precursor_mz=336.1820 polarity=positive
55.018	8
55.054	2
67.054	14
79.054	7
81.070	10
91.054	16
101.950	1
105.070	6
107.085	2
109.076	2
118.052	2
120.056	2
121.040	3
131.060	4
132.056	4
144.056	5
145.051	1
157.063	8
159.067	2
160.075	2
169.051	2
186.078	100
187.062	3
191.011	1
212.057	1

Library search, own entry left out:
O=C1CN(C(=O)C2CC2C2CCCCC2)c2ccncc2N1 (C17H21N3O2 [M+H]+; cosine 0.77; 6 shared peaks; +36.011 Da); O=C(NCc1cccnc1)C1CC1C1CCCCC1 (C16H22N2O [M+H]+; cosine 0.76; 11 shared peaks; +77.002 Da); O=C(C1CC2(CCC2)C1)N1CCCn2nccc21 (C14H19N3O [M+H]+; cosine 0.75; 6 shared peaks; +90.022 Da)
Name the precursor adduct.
[M+H]+
Monoisotopic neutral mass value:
335.1746
State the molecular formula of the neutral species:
C19H21N5O
Annotate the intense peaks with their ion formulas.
186.078 C9H8N5+; 81.070 C6H9+; 67.054 C5H7+
What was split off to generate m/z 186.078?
C10H14O
Q: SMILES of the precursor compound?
n1cccn1-c1ncccc1-c1noc(C2CC2C2CCCCC2)n1
Which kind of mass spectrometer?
Orbitrap ID-X
CE:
NCE 60%
